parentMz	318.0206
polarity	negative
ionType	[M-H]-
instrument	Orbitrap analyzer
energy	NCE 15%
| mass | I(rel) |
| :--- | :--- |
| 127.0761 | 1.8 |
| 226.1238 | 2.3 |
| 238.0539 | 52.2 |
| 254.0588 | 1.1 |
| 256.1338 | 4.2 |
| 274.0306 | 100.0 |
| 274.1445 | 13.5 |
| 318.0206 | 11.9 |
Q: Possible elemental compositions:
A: C12H14ClNO5S (-0.8 ppm), C14H5N7OS (+0.8 ppm), C9H12ClF2NO7 (+2.6 ppm), C13H6F5NO3 (+3.4 ppm), C12H10N5O2PS (-4.4 ppm); 40 CHNOPSFCl formulas within 5 ppm
Q: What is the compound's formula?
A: C12H14ClNO5S
Q: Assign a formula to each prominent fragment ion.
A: 274.0306 C11H13ClNO3S-; 238.0539 C11H12NO3S-
Q: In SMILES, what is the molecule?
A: CC1(CNS(=O)(=O)c2ccc(C(=O)O)c(Cl)c2)COC1
